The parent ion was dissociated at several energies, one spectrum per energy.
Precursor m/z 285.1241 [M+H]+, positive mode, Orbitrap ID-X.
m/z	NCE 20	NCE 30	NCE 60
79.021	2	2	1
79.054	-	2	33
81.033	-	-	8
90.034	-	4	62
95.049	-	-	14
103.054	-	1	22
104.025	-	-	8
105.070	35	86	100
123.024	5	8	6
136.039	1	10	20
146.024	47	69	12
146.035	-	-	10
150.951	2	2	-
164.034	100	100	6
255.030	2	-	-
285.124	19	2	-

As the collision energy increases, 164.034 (C8H6NO3+) gives way to 105.070 (C8H9+) as the dominant ion.
{"fragments": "164.034 C8H6NO3+; 146.024 C8H4NO2+; 136.039 C7H6NO2+; 105.070 C8H9+; 103.054 C8H7+; 90.034 C6H4N+; 79.054 C6H7+", "formula": "C16H16N2O3", "class": "Benzenoids > Benzene and substituted derivatives > Benzoic acids and derivatives", "smiles": "O=C(NO)c1cccc(C(=O)NCCc2ccccc2)c1"}
